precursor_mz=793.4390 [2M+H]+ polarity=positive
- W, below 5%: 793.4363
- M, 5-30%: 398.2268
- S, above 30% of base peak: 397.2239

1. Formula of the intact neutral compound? C22H28N4O3
2. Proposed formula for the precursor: C44H57N8O6+
3. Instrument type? Bruker timsTOF Pro 2
4. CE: 20 eV
5. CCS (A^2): 287.1
